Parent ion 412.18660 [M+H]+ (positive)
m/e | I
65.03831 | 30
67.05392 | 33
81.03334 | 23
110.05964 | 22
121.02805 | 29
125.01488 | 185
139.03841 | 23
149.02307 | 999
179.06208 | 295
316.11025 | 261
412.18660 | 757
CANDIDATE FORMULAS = C22H25N3O5 (-0.2 ppm), C16H26N7O4P (+2.3 ppm), C16H34N3O3PS2 (+3.4 ppm); 56 CHNOPSFCl formulas within 5 ppm
FORMULA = C22H25N3O5
GROUPS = amide; benzene ring; piperidine; pyrrolidine
NAME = 1-(2H-1,3-BENZODIOXOLE-5-CARBONYL)-4-[5-METHYL-4-(PYRROLIDINE-1-CARBONYL)-1,3-OXAZOL-2-YL]PIPERIDINE
SMILES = Cc1oc(C2CCN(C(=O)c3ccc4c(c3)OCO4)CC2)nc1C(=O)N1CCCC1
INSTRUMENT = Orbitrap ID-X
COLLISION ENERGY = merged NCE 20/30/60
